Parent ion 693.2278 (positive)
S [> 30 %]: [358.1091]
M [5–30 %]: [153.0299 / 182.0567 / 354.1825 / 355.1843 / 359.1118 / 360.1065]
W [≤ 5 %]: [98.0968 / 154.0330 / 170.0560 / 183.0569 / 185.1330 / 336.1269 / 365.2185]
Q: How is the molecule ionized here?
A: [2M+Na]+
Q: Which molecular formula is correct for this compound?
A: C17H21NO4S
Q: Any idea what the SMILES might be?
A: c1ccc2c(OC)ccc(S(=O)(=O)NC3CCCCC3O)c2c1
Q: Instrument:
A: Bruker timsTOF Pro 2
Q: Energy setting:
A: 20/40/60 eV combined
Q: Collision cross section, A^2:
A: 265.1
